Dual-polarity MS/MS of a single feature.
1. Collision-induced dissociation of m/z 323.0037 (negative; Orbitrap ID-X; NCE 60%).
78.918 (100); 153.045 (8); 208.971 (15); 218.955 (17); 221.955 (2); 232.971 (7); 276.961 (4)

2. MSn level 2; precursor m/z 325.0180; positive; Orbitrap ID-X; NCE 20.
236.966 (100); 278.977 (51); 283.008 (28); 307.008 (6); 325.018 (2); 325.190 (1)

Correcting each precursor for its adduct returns 324.0110 from 323.0037 as [M-H]-, 324.0107 from 325.0180 as [M+H]+.
Formula: C13H13BrN2O3
Main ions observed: from the [M-H]- precursor, 232.971 C10H6BrN2-, 218.955 C9H4BrN2-, 208.971 C8H6BrN2-, 153.045 C10H5N2-, 78.918 Br-
Structure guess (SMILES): CCOC(=O)c1[nH]c2ccc(Br)cc2c1NC(C)=O
